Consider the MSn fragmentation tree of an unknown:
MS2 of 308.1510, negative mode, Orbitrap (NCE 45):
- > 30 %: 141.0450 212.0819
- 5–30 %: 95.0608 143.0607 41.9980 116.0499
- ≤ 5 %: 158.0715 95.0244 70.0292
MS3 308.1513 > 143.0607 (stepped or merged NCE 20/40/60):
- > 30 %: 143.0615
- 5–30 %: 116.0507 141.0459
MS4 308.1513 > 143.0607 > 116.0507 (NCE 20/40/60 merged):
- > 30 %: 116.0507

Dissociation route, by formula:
C17H18N5O- -(C8H11N3O)-> C9H7N2- -(CHN)-> C8H6N-
Question: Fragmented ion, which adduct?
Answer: [M-H]-
Question: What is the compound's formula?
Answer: C17H19N5O
Question: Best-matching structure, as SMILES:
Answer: c1cccc2c(C=NNC(=O)CCn3nc(C)cc3C)c[nH]c12
Question: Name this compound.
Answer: 3-(3,5-dimethyl-1H-pyrazol-1-yl)-N'-(1H-indol-3-ylmethylene)propanohydrazide
